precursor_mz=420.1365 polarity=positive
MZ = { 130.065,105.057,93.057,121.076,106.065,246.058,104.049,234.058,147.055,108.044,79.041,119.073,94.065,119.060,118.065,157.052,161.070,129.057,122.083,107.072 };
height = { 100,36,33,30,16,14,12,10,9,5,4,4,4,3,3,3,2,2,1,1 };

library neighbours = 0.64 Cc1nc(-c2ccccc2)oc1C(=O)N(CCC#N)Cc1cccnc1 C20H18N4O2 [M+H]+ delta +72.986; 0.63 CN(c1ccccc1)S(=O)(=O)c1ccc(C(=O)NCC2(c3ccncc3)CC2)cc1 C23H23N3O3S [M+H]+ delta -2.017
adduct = [M+H]+
neutral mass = 419.1304
candidate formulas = C23H21N3O3S (-2.7 ppm), C16H28Cl2FNO6 (+3.5 ppm), C20H22ClF4NO2 (+4.1 ppm); 95 CHNOPSFCl formulas within 5 ppm
formula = C23H21N3O3S
fragments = 246.058 C13H12NO2S+; 234.058 C12H12NO2S+; 130.065 C9H8N+; 121.076 C7H9N2+; 106.065 C7H8N+; 105.057 C7H7N+; 104.049 C7H6N+; 93.057 C6H7N+
diagnostic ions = 130.065 = indolylmethyl (quinolinium)
smiles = O=C(Cc1c[nH]c2ccccc12)NCC(c1cccnc1)S(=O)(=O)c1ccccc1
instrument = Orbitrap ID-X
collision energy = NCE 60%
